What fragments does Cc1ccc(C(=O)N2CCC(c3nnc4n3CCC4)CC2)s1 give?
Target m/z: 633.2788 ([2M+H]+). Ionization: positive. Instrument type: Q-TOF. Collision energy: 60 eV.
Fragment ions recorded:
m/z,abundance,annotation
110.0730,3,
125.0059,87,C6H5OS+
191.1296,6,C10H15N4+
193.1455,6,C10H17N4+
219.1244,100,C11H15N4O+
317.1434,61,C16H21N4OS+
Collision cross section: 239.7
